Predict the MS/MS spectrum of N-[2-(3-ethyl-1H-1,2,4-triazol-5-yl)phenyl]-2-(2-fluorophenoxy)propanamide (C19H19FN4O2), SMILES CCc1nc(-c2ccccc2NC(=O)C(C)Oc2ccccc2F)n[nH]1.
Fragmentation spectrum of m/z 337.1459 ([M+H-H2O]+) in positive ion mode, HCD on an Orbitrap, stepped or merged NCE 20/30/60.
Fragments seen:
Tall, >30%: 226.1214, 225.1136 [C13H13N4+], 118.0525
Medium, 5-30%: 337.1463 [C19H18FN4O+], 197.0823 [C11H9N4+], 171.0791 [C10H9N3+]
Short, <5%: 170.0713 [C10H8N3+], 145.0634 [C8H7N3+]
